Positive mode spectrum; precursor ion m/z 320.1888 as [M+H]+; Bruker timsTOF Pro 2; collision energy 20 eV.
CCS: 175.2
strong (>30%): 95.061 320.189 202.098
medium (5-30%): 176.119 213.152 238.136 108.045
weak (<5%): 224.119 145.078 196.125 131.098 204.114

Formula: C16H22FN5O
Smiles: c1cc(C(=O)NCC2CC(F)CN2Cc2cnn(C)c2)c(C)[nH]1
